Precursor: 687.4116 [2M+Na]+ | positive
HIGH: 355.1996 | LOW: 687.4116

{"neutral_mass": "332.2100", "formula": "C19H28N2O3", "precursor_ion": "C38H56N4NaO6+", "fragments": "355.1996 C19H28N2NaO3+", "instrument": "Bruker timsTOF Pro 2", "collision_energy": "20 eV", "ccs": "263.3"}
